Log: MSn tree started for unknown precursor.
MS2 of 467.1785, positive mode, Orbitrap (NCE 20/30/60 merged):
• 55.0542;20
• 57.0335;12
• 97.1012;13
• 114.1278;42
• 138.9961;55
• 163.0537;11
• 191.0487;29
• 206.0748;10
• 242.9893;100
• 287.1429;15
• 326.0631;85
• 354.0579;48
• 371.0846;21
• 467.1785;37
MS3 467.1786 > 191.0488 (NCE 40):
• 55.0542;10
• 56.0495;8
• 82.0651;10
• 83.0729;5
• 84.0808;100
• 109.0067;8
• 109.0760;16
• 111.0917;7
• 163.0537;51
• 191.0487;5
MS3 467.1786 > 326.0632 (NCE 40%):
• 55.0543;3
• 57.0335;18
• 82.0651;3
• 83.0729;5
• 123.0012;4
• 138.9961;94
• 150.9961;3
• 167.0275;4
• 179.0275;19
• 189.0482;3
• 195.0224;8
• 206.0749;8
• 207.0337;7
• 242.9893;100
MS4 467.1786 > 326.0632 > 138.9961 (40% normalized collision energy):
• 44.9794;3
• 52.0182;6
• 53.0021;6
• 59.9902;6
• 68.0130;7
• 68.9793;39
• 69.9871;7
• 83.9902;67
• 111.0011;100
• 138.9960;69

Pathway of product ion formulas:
C21H31N4O4S2+ -(C15H20N2OS)-> C6H11N2O3S+
{"adduct": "[M+H]+", "formula": "C21H30N4O4S2", "class": "Piperidines / Piperidinecarboxylic acids and derivatives", "smiles": "CCc1nc(-c2csc(S(=O)(=O)N3CCCC(C(=O)NC4CCC(C)CC4)C3)c2)no1", "name": "1-{[4-(5-ETHYL-1,2,4-OXADIAZOL-3-YL)THIOPHEN-2-YL]SULFONYL}-N-(4-METHYLCYCLOHEXYL)PIPERIDINE-3-CARBOXAMIDE"}
